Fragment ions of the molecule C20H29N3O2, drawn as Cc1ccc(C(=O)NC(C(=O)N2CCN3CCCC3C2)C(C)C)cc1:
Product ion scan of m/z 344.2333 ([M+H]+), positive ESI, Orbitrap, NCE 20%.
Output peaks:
119.0489 6 C8H7O+
127.1225 100 C7H15N2+
190.1223 19 C12H16NO+
218.1173 13 C13H16NO2+
344.2331 6 C20H30N3O2+
